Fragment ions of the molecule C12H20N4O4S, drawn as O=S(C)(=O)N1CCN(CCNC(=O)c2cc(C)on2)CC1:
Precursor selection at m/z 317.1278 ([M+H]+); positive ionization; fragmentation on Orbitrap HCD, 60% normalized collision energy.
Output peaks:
S (>30%) | 109.0395 [C5H5N2O+], 128.0342, 153.0660 [C7H9N2O2+]
M (5-30%) | 45.0334, 68.0492 [C4H6N+], 70.0285 [C3H4NO+], 99.0915 [C5H11N2+], 110.0236 [C5H4NO2+], 112.0994 [C6H12N2+]
W (<5%) | 43.0177 [C2H3O+], 70.0649 [C4H8N+], 97.0759 [C5H9N2+]
